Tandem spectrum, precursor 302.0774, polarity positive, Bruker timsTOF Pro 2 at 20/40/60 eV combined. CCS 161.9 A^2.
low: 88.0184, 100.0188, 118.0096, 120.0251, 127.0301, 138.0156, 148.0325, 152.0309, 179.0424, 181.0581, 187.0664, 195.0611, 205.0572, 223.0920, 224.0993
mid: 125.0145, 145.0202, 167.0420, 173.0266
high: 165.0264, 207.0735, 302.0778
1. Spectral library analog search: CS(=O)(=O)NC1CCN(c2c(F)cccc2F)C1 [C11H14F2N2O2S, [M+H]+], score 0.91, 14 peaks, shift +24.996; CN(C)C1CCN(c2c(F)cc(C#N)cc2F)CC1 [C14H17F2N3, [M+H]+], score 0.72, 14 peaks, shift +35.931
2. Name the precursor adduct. [M+H]+
3. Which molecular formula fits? C12H13F2N3O2S
4. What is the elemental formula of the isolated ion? C12H14F2N3O2S+
5. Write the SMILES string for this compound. CS(=O)(=O)NC1CCN(c2c(F)cc(C#N)cc2F)C1
